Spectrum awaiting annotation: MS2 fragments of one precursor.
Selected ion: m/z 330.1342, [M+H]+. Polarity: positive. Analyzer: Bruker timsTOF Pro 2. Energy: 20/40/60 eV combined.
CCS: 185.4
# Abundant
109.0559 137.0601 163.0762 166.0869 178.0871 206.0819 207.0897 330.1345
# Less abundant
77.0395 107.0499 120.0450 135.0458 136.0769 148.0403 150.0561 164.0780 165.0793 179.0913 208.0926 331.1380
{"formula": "C18H19NO5", "smiles": "COc1ccc(OCC(=O)Nc2ccc3c(c2)OCCCO3)cc1"}
